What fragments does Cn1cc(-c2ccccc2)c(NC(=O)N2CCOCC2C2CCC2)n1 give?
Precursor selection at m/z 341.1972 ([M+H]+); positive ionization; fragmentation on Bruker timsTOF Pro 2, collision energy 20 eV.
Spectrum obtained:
strong (>30%): 341.198 [C19H25N4O2+] 200.082 [C11H10N3O+] 142.123 [C8H16NO+]
medium (5-30%): 243.124 [C13H15N4O+]
weak (<5%): 261.135 [C13H17N4O2+] 174.103 [C10H12N3+]
CCS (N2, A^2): 182.6
